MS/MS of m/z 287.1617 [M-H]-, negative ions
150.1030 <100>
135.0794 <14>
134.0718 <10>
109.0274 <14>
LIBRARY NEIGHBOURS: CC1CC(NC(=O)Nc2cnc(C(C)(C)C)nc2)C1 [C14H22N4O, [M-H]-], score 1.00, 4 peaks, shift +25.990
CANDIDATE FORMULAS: C13H24N2O5 (+1.6 ppm), C14H20N6O (-3.1 ppm), C16H23F3O (-3.9 ppm); 7 CHNOPSFCl formulas within 5 ppm
FORMULA: C14H20N6O
SMILES: Cn1cc(CNC(=O)Nc2cnc(C(C)(C)C)nc2)cn1
INSTRUMENT: Orbitrap ID-X
COLLISION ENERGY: NCE 60
